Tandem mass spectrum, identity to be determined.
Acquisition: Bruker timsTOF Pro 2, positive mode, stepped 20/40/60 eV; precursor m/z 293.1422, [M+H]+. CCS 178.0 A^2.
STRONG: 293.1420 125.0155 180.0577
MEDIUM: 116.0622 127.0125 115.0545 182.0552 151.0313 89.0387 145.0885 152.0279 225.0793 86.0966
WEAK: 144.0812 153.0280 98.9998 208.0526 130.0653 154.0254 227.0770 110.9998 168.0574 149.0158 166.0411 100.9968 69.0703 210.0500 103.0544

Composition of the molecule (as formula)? C16H21ClN2O
Identify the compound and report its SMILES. c1(Cl)cccc(C2(NCC(=O)NC3CCCC3)CC2)c1
